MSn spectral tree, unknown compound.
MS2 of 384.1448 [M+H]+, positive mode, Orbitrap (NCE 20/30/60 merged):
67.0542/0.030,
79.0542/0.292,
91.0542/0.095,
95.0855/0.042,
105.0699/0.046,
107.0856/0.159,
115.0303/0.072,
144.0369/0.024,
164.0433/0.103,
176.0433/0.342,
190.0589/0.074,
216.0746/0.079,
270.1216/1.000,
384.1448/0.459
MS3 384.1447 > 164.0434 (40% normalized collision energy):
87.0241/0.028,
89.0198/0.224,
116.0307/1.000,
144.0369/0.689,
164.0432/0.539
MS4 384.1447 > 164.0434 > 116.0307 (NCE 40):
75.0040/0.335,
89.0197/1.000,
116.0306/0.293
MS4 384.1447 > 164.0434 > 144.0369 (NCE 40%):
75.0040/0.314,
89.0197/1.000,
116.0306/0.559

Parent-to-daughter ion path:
C17H18F4N5O+ -(C12H13FN2O)-> C5H5F3N3+ -(FHN2)-> C5H4F2N+
C17H18F4N5O+ -(C12H13FN2O)-> C5H5F3N3+ -(FH)-> C5H4F2N3+
Question: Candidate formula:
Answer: C17H17F4N5O
Question: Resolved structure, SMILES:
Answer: FC(F)(F)c1ccc(N2CC3CCCC3(COc3ncc(F)cn3)C2)nn1
